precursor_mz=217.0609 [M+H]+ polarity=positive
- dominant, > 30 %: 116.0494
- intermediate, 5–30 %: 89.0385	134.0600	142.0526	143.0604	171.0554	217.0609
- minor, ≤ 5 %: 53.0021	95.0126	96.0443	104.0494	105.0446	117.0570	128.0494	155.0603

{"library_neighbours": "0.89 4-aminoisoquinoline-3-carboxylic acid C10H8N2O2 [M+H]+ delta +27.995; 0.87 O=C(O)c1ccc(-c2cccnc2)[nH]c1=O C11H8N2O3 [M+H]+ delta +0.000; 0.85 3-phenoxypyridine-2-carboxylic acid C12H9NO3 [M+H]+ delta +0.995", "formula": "C11H8N2O3", "smiles": "O=C(O)c1ccc(-c2ccccn2)[nH]c1=O", "instrument": "Orbitrap ID-X", "collision_energy": "60% (normalized)"}
